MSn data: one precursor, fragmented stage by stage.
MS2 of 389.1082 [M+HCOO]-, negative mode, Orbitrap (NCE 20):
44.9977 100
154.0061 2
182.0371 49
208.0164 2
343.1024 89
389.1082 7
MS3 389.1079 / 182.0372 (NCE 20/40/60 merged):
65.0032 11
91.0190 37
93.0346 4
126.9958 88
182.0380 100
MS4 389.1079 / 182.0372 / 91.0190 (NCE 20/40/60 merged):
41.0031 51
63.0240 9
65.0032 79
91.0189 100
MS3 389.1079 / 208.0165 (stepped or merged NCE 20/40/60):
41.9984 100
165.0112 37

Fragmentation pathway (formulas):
C17H20ClF2N2O4-, minus C8H11F2NO3 gives C9H9ClNO-, minus C3H6ClN gives C6H3O-
C17H20ClF2N2O4-, minus C7H13F2NO2 gives C10H7ClNO2-
{"formula": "C16H19ClF2N2O2", "smiles": "FC1(F)CCC(NC(=O)NC2CCOc3c(Cl)cccc32)CC1"}
